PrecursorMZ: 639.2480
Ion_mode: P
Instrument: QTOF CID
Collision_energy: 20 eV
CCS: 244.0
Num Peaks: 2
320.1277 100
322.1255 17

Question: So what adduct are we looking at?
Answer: [2M+H]+
Question: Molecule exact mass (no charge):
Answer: 319.1200
Question: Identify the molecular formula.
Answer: C15H18ClN5O
Question: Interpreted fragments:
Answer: 320.1277 C15H19ClN5O+
